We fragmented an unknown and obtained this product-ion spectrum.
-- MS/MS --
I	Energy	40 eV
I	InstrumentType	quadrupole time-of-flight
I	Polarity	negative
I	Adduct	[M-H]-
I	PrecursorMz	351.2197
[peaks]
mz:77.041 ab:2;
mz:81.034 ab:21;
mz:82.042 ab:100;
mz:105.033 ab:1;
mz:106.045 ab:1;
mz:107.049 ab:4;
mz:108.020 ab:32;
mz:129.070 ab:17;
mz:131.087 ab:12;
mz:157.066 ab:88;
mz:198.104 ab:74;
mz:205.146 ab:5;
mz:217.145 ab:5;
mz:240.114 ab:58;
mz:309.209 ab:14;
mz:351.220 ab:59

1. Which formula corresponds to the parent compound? C21H28N4O
2. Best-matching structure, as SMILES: CCN1CCC(n2nccc2NC(=O)CC2CC2c2ccccc2)CC1
